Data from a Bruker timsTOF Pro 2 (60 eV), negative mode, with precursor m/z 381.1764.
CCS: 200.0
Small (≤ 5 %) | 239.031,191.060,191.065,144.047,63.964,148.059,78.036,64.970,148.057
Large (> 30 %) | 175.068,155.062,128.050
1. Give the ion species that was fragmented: [M-H]-
2. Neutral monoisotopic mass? 382.1839
3. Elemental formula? C18H27FN4O2S
4. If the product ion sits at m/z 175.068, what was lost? C8H18N2O2S
5. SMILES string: Cc1cnn(-c2ccc(S(=O)(=O)NCCN(C(C)C)C(C)C)cc2F)c1
